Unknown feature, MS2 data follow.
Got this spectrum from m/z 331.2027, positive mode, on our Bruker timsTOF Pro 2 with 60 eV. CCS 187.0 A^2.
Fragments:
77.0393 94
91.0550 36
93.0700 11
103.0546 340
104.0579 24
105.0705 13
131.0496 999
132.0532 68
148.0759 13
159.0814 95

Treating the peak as [M+H]+ leaves a neutral of 331.2027 - 1.0073 = 330.1954 Da.
With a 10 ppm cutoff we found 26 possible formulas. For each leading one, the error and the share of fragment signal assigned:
C19H26N2O3 +3.3 ppm, 100%
C17H23FN6 -4.2 ppm, 95%
C19H26F4 -5.0 ppm, 94%
C24H26O -8.9 ppm, 94%
C16H28ClFN4 -9.8 ppm, 74%
Best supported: C19H26N2O3, mass error +3.3 ppm, RDBE 8.
Given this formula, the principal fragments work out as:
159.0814 C11H11O+, loss of C8H16N2O2
131.0496 C9H7O+, loss of C10H20N2O2
103.0546 C8H7+, loss of C11H20N2O3
91.0550 C7H7+, loss of C12H20N2O3; benzyl/tropylium
77.0393 C6H5+, loss of C13H22N2O3; phenyl
Fragment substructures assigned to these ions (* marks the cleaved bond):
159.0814 *C(=O)c1ccc(C2CCC2)cc1
77.0393 *c1ccc(*)cc1
Structure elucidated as NC(=O)CC(NC(=O)c1ccc(C2CCC2)cc1)C1CCOCC1; its formula is C19H26N2O3.
